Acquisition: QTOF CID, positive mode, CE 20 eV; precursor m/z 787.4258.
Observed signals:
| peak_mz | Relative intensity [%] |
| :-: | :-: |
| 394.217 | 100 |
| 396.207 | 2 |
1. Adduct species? [2M+H]+
2. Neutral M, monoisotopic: 393.2086
3. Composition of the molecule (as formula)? C20H31N3O3S
4. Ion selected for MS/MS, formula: C40H63N6O6S2+
